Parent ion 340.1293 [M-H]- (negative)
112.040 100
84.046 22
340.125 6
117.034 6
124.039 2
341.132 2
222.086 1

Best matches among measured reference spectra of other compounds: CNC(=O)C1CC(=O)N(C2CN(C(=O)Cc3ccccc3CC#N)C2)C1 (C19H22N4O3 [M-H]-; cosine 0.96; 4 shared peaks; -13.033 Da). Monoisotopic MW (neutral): 341.1376. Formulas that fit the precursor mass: C14H23F3NO3P (-0.6 ppm), C9H18F3N9S (+2.3 ppm), C18H19N3O4 (-2.9 ppm), C12H21F2N3O6 (-9.6 ppm); 55 CHNOPSFCl formulas within 10 ppm. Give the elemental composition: C18H19N3O4. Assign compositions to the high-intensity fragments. 117.034 C8H5O-; 112.040 C5H6NO2-; 84.046 C4H6NO-. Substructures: amide, lactam, benzene ring, furan. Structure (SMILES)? CNC(=O)C1CC(=O)N(C2CN(C(=O)c3cc4ccccc4o3)C2)C1. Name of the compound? 1-[1-(1-benzofuran-2-carbonyl)azetidin-3-yl]-N-methyl-5-oxopyrrolidine-3-carboxamide. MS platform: Bruker timsTOF Pro 2. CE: stepped 20/40/60 eV. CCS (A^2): 185.5.
